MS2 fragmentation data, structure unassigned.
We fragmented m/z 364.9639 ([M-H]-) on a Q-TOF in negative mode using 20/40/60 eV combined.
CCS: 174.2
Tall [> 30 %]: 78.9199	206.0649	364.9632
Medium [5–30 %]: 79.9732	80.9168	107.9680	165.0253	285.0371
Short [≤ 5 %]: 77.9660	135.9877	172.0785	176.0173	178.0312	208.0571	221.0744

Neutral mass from [M-H]-: 364.9639 + 1.0073 = 365.9712 Da.
Elemental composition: C11H15BrN2O3S2, +1.2 ppm, RDBE 5.
Top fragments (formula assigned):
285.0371 C11H13N2O3S2-, loss of hydrogen bromide (BrH)
206.0649 C11H12NOS-, loss of BrH2NO2S
78.9199 Br-, loss of C11H14N2O3S2; bromide
These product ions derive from C=C(C)CN(CC)C(=O)c1cc(S(N)(=O)=O)c(Br)s1, molecular formula C11H15BrN2O3S2.
